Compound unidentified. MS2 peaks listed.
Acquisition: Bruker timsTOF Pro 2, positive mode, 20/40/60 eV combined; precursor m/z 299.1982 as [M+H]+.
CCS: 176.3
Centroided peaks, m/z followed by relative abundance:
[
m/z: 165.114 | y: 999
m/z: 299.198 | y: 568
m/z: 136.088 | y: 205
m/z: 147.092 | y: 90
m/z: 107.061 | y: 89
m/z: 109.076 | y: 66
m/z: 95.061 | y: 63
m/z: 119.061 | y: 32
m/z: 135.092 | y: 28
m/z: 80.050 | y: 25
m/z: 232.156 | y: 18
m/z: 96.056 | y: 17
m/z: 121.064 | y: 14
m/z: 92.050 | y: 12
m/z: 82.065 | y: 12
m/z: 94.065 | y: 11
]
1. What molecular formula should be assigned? C16H22N6
2. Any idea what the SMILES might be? Cc1cc(N(C)C)nc(N2CCc3c(ncn3C3CC3)C2)n1
